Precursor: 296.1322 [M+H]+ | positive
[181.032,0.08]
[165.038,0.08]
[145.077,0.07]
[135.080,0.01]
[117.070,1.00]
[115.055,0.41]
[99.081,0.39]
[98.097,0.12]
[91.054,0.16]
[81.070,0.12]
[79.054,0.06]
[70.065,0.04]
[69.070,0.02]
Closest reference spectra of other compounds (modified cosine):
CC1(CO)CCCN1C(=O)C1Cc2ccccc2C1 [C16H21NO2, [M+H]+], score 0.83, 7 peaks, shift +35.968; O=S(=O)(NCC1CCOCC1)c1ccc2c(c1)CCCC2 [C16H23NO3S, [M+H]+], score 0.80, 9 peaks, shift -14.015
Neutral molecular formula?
C15H21NO3S
Are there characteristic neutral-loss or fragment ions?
91.054 = benzyl/tropylium
Substructures:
sulfonamide; benzene ring
SMILES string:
CC(NS(=O)(=O)c1ccc2c(c1)CCC2)C1CCCO1
Instrument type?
Bruker timsTOF Pro 2
Collision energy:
40 eV
Collision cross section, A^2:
166.0
